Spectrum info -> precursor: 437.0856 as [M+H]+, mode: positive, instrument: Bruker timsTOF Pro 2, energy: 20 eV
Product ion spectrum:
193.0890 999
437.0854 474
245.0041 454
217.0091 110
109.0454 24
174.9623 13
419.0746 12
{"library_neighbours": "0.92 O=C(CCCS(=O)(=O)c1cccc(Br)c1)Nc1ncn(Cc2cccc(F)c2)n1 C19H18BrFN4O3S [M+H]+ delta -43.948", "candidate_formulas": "C11H18FN10O2PS2 (+1.4 ppm), C19H18ClFN4O3S (+2.5 ppm), C11H23Cl2FN8OS2 (-3.2 ppm), C15H27Cl2O8P (-8.6 ppm); 331 CHNOPSFCl formulas within 10 ppm", "formula": "C19H18ClFN4O3S", "fragments": "245.0041 C10H10ClO3S+", "groups": "amide; sulfone; benzene ring; aryl fluoride; aryl chloride", "smiles": "O=C(CCCS(=O)(=O)c1ccc(Cl)cc1)Nc1ncn(Cc2cccc(F)c2)n1", "name": "4-(4-chlorobenzenesulfonyl)-N-{1-[(3-fluorophenyl)methyl]-1H-1,2,4-triazol-3-yl}butanamide"}
